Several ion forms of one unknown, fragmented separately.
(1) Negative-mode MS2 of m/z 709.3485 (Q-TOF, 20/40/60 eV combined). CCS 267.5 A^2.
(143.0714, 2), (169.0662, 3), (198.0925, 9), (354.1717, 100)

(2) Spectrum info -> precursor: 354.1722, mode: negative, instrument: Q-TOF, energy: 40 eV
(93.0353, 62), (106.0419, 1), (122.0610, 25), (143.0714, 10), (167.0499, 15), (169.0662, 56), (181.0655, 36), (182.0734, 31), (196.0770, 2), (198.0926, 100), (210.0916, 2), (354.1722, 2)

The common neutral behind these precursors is 355.1779 from 709.3485 as [2M-H]-; 355.1795 from 354.1722 as [M-H]-.
- Provide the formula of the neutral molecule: C21H25NO4
- Main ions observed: from the [2M-H]- precursor, 354.1717 C21H24NO4-; 198.0925 C13H12NO-
- Inferred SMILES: O=C(O)C(CNCc1cccc(Oc2ccccc2)c1)C1CCOCC1
